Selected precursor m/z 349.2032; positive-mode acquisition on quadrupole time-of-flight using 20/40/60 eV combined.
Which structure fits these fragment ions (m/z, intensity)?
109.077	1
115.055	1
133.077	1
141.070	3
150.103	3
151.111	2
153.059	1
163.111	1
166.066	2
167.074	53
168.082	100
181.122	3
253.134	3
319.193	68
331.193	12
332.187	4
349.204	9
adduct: [M+H]+
neutral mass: 348.1950
precursor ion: C21H25N4O+
fragments: 331.193 C21H23N4+; 319.193 C20H23N4+; 253.134 C16H17N2O+; 168.082 C12H10N+; 167.074 C12H9N+
neutral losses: H2O (water) to 331.193, CH2O (formaldehyde) to 319.193
formula: C21H24N4O
rdbe: 12
groups: secondary amine, benzene ring, pyridine, pyrazole
smiles: Cc1nn(C)cc1C1OCCC1NCc1cccc(-c2ccccn2)c1
